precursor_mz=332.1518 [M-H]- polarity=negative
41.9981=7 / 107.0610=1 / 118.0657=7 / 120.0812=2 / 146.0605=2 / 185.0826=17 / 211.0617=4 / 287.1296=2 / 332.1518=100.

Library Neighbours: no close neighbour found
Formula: C19H19N5O
Precursor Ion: C19H18N5O-
Smiles: Cc1cncc(CCC(=O)Nc2ccc(Nc3ncccn3)cc2)c1
Instrument: Orbitrap ID-X
Collision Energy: NCE 20/45/60 merged
